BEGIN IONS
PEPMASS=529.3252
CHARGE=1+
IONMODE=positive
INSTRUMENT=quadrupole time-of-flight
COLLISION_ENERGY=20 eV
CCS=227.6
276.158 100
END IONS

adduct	[2M+Na]+
formula	C14H23NO3
fragments	276.158 C14H23NNaO3+
